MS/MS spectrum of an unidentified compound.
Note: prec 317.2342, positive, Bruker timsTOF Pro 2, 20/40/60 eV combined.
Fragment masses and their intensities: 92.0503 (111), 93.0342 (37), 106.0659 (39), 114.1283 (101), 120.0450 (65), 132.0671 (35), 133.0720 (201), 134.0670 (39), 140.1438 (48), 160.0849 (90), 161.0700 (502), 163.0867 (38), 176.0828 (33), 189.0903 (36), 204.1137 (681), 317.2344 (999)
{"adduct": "[M+H]+", "formula": "C18H28N4O", "groups": "amide; tertiary amine; piperidine; pyrimidine", "name": "4-cyclopropyl-N-[2-(3,3-dimethylpiperidin-1-yl)ethyl]-2-methylpyrimidine-5-carboxamide", "smiles": "Cc1ncc(C(=O)NCCN2CCCC(C)(C)C2)c(C2CC2)n1"}
